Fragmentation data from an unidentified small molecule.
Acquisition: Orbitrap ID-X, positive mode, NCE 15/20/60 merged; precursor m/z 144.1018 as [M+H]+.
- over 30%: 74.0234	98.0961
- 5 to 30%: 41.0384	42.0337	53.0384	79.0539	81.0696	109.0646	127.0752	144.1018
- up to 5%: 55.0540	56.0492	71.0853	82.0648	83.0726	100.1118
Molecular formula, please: C7H13NO2
Substructure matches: carboxylic acid; primary amine
Structure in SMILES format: CC(C1CC1)C(N)C(=O)O
Name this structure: C7H13NO2
It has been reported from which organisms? Amanita castanopsidis
